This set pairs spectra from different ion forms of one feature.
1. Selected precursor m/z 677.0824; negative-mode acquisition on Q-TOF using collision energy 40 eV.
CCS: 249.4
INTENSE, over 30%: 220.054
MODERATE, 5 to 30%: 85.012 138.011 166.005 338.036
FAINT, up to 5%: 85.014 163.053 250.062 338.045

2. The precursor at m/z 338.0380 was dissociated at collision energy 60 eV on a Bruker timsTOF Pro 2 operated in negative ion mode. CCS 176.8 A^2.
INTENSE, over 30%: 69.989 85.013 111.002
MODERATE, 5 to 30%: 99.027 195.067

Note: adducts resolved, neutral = 339.0448 from 677.0824 as [2M-H]-, 339.0453 from 338.0380 as [M-H]-.
1. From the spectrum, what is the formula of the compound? C14H14ClN3O3S
2. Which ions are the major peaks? from the [M-H]- precursor, 111.002 C4H3N2S-
3. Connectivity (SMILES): CCc1nnsc1C(=O)N(CC(=O)O)Cc1ccc(Cl)cc1
